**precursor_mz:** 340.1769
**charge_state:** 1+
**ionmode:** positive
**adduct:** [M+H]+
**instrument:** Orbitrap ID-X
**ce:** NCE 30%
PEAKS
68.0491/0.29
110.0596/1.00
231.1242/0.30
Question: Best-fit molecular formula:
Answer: C18H21N5O2
Question: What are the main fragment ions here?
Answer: 231.1242 C12H15N4O+; 110.0596 C6H8NO+; 68.0491 C4H6N+
Question: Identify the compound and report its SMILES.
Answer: Cc1noc(C)c1CN1CCCC(c2nc(-c3ccncc3)no2)C1
